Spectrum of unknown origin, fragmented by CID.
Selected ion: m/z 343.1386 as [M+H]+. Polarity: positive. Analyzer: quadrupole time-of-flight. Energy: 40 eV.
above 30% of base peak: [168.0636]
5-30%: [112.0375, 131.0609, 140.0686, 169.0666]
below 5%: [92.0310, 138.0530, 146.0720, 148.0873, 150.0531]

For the [M+H]+ case the neutral comes to 343.1386 - 1.0073 = 342.1313 Da.
formula_candidates=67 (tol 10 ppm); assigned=C15H17F3N4O2; error=+2.8 ppm; rdbe=8
Reading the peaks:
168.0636 C6H9F3NO+, loss of C9H9N3O
140.0686 C5H9F3N+, loss of C10H9N3O2
138.0530 C5H7F3N+, loss of C10H11N3O2
131.0609 C8H7N2+, loss of C7H11F3N2O2
112.0375 C3H5F3N+, loss of C12H13N3O2
Fragment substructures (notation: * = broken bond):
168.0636 *C1COCCN1CC(F)(F)F
131.0609 *Cc1nc2ccccc2[nH]1
112.0375 *CN(*)CC(F)(F)F
Formula C15H17F3N4O2 - structure O=C(NCc1nc2ccccc2[nH]1)C1COCCN1CC(F)(F)F.
